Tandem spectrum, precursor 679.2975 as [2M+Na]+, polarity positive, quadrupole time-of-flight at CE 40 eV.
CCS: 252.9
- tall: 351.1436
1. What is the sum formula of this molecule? C17H20N4O3
